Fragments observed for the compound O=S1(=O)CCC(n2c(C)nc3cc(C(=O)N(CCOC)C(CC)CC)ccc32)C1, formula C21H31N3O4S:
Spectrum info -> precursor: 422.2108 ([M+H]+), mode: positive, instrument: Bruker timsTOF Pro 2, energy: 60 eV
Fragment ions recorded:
# > 30 %
131.0610 [C8H7N2+] 159.0573 185.0726 [C11H9N2O+] 277.0667
# 5–30 %
132.0684 [C8H8N2+] 133.0767 [C8H9N2+] 157.0767 [C10H9N2+] 158.0840 [C10H10N2+] 202.0977 [C11H12N3O+] 234.1251 [C12H16N3O2+] 260.1402 [C14H18N3O2+]
# ≤ 5 %
104.0499 188.0821 228.1137 [C13H14N3O+] 249.0707 250.0777
Ion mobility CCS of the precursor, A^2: 210.1
